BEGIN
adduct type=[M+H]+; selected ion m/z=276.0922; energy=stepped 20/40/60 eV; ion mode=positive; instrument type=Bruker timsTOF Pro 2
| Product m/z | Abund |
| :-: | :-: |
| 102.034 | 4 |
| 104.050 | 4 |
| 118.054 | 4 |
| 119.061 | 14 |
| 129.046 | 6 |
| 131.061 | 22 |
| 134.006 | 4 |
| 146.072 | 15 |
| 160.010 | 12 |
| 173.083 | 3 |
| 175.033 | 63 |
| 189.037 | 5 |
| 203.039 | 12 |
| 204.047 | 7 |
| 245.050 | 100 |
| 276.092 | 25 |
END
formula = C12H13N5OS
smiles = CNC(=O)CSc1nnc2n(C)c3ccccc3n12
